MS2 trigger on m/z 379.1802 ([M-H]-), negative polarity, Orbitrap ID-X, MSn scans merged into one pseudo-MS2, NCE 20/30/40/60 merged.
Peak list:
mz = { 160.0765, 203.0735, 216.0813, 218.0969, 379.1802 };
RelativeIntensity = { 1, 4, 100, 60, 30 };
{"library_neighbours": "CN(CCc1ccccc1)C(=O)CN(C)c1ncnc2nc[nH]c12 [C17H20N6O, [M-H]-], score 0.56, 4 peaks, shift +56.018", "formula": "C26H24N2O", "class": "Quinolines and derivatives / Phenylquinolines", "smiles": "CCC(NC(=O)c1c(C)c(-c2ccccc2)nc2ccccc12)c1ccccc1"}
